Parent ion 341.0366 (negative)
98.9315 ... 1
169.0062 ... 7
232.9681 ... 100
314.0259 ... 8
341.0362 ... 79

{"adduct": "[M-H]-", "neutral_mass": "342.0441", "candidate_formulas": "C14H15ClN2O4S (-0.7 ppm), C12H11FN4O5S (+1.3 ppm), C21H11O3P (-2.1 ppm), C14H12ClF5O2 (-2.1 ppm), C10H15ClN2O9 (-8.0 ppm); 129 CHNOPSFCl formulas within 10 ppm", "formula": "C14H15ClN2O4S", "neutral_losses": "CHN (hydrogen cyanide) to 314.0259", "smiles": "CC1(C)CC1(C#N)NS(=O)(=O)c1cc2c(cc1Cl)OCCO2", "instrument": "Bruker timsTOF Pro 2", "collision_energy": "20/40/60 eV combined", "ccs": "250.8"}
